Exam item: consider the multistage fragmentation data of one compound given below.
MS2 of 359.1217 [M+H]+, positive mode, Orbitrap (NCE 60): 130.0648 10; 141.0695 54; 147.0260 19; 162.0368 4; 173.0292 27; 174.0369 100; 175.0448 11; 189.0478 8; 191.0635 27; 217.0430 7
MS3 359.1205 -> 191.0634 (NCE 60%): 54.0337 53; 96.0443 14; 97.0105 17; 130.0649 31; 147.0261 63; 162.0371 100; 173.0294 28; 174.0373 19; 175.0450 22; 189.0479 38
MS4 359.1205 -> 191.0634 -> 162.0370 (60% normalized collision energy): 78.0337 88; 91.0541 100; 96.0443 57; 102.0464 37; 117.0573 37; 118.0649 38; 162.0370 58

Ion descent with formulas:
C22H19N2OS+ -(C12H8O)-> C10H11N2S+ -(CH3N)-> C9H8NS+
Question: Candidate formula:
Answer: C22H18N2OS
Question: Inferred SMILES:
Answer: O=C(Cc1cccc2ccccc12)NCc1cncc(-c2ccsc2)c1
